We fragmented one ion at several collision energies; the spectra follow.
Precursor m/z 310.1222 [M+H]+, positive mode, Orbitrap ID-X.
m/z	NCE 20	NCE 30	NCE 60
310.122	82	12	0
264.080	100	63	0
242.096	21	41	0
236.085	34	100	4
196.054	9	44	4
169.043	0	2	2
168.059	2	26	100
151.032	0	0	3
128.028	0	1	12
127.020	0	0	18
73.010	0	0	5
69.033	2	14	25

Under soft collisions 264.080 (C12H14N3O2S+) leads; under hard collisions 168.059 (C7H10N3S+) leads.
What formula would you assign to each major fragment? 264.080 C12H14N3O2S+; 242.096 C10H16N3O2S+; 236.085 C11H14N3OS+; 196.054 C8H10N3OS+; 168.059 C7H10N3S+; 128.028 C4H6N3S+; 127.020 C4H5N3S+; 69.033 C4H5O+
Suggest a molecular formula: C14H19N3O3S
Report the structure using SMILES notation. c1cc(SC(CC)C(=O)OCC)nnc1NC(=O)C1CC1
